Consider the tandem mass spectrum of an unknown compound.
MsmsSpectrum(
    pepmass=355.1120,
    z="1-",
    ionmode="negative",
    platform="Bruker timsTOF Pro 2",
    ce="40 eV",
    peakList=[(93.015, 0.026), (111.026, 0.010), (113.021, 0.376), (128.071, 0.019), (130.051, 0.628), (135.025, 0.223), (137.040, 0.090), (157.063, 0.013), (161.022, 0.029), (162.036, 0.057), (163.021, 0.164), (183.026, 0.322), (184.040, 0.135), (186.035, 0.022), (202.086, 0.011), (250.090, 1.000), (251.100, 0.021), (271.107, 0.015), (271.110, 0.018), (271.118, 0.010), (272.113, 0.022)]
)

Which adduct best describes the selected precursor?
[M-H]-
Which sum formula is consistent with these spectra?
C16H18F2N2O5
Output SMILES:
C(=O)(O)C1COCCN1C(=O)CC(NC(C)=O)c1c(F)cccc1F
